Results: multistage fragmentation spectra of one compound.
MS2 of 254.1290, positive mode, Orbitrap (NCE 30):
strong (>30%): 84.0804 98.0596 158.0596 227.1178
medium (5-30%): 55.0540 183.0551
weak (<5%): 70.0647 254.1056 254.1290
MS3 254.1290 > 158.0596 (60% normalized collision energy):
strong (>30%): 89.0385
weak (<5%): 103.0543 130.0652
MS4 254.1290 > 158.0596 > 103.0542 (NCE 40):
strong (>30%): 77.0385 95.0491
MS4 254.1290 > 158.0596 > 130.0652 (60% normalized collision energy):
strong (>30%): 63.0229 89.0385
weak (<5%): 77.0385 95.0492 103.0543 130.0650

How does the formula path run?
C15H16N3O+ -(C5H8N2)-> C10H8NO+ -(C2HNO)-> C8H7+
C15H16N3O+ -(C5H8N2)-> C10H8NO+ -(CO)-> C9H8N+
adduct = [M+H]+
formula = C15H15N3O
smiles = N#CCn1c(C(=O)N2CCCC2)cc2ccccc21
